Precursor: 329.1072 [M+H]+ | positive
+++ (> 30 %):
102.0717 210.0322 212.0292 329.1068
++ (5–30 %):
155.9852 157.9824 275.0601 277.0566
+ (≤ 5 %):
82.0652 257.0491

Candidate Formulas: C10H15F3N4O5 (+1.4 ppm), C7H16F4N4O6 (-2.1 ppm), C15H18ClFN2O3 (+2.8 ppm); 72 CHNOPSFCl formulas within 10 ppm
Formula: C15H18ClFN2O3
Precursor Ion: C15H19ClFN2O3+
Fragments: 275.0601 C11H13ClFN2O3+, 210.0322 C10H9ClNO2+, 155.9852 C6H3ClNO2+, 102.0717 C5H9FN+
Name: [(2S,4S)-1-[5-chloro-6-(cyclopropylmethoxy)pyridine-3-carbonyl]-4-fluoropyrrolidin-2-yl]methanol
Smiles: O=C(c1cnc(OCC2CC2)c(Cl)c1)N1CC(F)CC1CO
Instrument: Bruker timsTOF Pro 2
Collision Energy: 20 eV
Ccs: 180.6
